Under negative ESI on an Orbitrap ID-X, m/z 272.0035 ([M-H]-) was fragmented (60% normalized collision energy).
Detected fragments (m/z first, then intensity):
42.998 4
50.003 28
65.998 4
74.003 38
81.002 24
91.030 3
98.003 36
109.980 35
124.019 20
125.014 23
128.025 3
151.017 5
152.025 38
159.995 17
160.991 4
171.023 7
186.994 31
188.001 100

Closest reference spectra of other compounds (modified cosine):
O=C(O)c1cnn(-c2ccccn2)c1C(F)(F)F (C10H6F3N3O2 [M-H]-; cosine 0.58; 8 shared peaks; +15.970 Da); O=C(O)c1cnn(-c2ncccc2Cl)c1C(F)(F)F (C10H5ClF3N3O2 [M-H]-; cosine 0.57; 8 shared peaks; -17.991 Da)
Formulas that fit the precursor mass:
C5H7Cl2F2N7 (-0.1 ppm), C10H8FNO5S (+0.2 ppm), C8H10F3NO2S2 (+1.0 ppm), C10H6ClF2N3O2 (-3.2 ppm), C11H4FN5OS (-4.7 ppm); 16 CHNOPSFCl formulas within 5 ppm
Which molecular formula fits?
C10H6ClF2N3O2
Major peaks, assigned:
188.001 C9H3ClN3-; 186.994 C9H2ClN3-; 171.023 C9H2FN3-; 109.980 C5HClN-; 74.003 C5N-
SMILES:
O=C(O)c1cnn(-c2ncccc2Cl)c1C(F)F
